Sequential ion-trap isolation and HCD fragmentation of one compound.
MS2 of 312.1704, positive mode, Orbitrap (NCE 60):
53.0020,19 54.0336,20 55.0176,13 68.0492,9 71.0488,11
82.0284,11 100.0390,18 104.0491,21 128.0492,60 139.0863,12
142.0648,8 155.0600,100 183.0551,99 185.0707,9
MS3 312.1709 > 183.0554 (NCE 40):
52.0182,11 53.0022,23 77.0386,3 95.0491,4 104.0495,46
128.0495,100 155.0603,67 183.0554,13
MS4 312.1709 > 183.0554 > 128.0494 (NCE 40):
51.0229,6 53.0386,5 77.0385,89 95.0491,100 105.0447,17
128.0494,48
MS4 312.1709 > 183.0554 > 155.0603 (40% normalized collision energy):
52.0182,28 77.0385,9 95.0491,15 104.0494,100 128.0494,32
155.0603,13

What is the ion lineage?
C18H22N3O2+ -(C7H15NO)-> C11H7N2O+ -(C2HNO)-> C9H6N+
C18H22N3O2+ -(C7H15NO)-> C11H7N2O+ -(CO)-> C10H7N2+
{"adduct": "[M+H]+", "formula": "C18H21N3O2", "smiles": "CCN(CC1CCCO1)C(=O)c1cnc(-c2ccccc2)nc1"}
